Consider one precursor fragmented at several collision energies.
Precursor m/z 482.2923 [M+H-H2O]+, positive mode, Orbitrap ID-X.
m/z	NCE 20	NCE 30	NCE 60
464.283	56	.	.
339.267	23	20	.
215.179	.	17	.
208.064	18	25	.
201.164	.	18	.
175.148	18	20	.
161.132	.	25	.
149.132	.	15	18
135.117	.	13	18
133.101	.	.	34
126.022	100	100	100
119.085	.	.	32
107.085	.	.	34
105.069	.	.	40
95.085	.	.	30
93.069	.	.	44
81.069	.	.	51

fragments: 464.283 C26H42NO4S+, 339.267 C24H35O+, 215.179 C16H23+, 208.064 C7H14NO4S+, 201.164 C15H21+, 175.148 C13H19+, 161.132 C12H17+, 149.132 C11H17+
formula: C26H45NO6S
np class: Terpenoids / Steroids / Cholane steroids
smiles: CC(CCC(=O)NCCS(=O)(=O)O)C1CCC2C3CCC4CC(O)CCC4(C)C3CC(O)C12C
name: Taurodeoxycholic acid
main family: Hominidae
